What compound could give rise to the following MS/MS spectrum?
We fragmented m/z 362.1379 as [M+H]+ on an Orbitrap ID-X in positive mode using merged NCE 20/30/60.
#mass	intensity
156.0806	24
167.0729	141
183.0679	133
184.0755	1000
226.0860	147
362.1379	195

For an [M+H]+ ion, the uncharged species has mass 362.1379 - 1.0073 = 361.1306 Da.
Formula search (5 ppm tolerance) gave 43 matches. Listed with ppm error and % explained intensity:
C17H20ClN5O2 +0.2 ppm, 100%
C16H20N5O3P +0.7 ppm, 100%
C15H16FN7O3 +2.1 ppm, 100%
C22H19NO4 -2.2 ppm, 100%
Parsimony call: C22H19NO4 (-2.2 ppm, RDBE 14) beats C17H20ClN5O2, which covers the fragments equally but needs more heteroatom kinds.
Fragment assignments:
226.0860 C14H12NO2+, loss of C8H8O2
184.0755 C12H10NO+, loss of C10H10O3
183.0679 C12H9NO+, loss of C10H11O3
167.0729 C12H9N+, loss of C10H11O4
Everything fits bisacodyl, C22H19NO4, SMILES CC(=O)Oc1ccc(C(c2ccc(OC(C)=O)cc2)c2ccccn2)cc1.
